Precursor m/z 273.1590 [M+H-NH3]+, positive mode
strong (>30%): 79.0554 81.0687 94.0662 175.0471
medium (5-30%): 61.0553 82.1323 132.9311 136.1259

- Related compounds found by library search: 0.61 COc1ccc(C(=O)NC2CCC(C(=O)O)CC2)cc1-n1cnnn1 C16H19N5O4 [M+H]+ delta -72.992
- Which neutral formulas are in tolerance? C11H24ClN7 (+0.3 ppm), C16H23N3O2 (-2.6 ppm), C9H20FN9O (+2.7 ppm), C14H22F3N3 (+5.8 ppm); 10 CHNOPSFCl formulas within 10 ppm
- Elemental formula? C16H23N3O2
- SMILES: CC(C)c1ccc(C(=O)NC2CCCCC2C(N)=O)nc1
- Which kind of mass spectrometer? Bruker timsTOF Pro 2
- Energy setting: 60 eV
- Collision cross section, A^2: 164.4
